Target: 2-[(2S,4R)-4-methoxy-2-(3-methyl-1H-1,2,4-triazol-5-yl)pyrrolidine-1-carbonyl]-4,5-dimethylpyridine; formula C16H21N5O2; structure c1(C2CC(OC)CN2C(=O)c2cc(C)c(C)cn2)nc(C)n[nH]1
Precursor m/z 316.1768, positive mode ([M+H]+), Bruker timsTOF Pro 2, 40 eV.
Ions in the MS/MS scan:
peak_mz Int. ion
77.0385 46 C6H5+
79.0545 54
106.0656 1000 C7H8N+
134.0606 174 C8H8NO+
134.0720 106 C7H8N3+
135.0689 32
189.1027 195 C11H13N2O+
207.1125 37 C11H15N2O2+
CCS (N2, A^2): 175.8
